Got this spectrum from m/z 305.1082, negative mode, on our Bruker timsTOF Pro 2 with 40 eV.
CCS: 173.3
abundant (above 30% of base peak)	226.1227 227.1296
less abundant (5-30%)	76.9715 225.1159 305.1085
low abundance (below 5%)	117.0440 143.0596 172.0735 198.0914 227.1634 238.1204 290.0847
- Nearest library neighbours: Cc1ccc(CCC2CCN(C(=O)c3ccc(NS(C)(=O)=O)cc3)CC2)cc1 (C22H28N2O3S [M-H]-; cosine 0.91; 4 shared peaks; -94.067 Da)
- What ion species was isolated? [M-H]-
- Formulas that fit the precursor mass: C14H15F5N2 (-0.2 ppm), C14H18N4O2S (+1.4 ppm), C10H20F2O8 (+9.3 ppm), C11H22N4O2S2 (-9.6 ppm), C17H20FO2P (-9.9 ppm); 42 CHNOPSFCl formulas within 10 ppm
- Which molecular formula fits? C14H18N4O2S
- Note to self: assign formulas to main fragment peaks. 227.1296 C13H15N4-; 226.1227 C13H14N4-; 225.1159 C13H13N4-
- Groups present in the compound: aniline nitrogen; sulfonamide; benzene ring
- SMILES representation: CS(=O)(=O)Nc1cccc(-c2nnc3n2CCCCC3)c1
